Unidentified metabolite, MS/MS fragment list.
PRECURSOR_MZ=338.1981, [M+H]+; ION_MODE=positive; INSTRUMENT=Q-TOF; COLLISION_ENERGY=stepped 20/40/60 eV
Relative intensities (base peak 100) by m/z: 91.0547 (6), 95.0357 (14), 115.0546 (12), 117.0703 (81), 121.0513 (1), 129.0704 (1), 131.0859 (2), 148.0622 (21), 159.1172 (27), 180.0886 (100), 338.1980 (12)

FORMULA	C19H23N5O
GROUPS	methoxy; aniline nitrogen; benzene ring; pyrimidine
SMILES	COCc1cc(NC2c3ccccc3CCCC2C)n2ncnc2n1
